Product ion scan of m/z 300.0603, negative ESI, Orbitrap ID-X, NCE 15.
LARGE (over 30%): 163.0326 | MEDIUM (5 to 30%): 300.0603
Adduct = [M-H]-
Neutral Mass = 301.0685
Candidate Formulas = C8H16ClN3O7 (-0.3 ppm), C10H12F5N3S (+1.2 ppm), C15H12FN3OS (-3.1 ppm), C9H20ClN3O2S2 (-3.2 ppm), C15H9F2N3O2 (+4.3 ppm); 26 CHNOPSFCl formulas within 5 ppm
Formula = C15H12FN3OS
Groups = urea; benzene ring; thiazole; aryl fluoride
Smiles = Cc1ccc2nc(NC(=O)Nc3ccc(F)cc3)sc2c1
